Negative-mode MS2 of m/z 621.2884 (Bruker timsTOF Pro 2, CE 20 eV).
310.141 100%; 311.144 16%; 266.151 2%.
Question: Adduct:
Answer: [2M-H]-
Question: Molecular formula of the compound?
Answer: C14H21N3O5
Question: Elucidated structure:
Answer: CC(C)(C)c1noc(CCC(=O)N2CCOCC2C(=O)O)n1
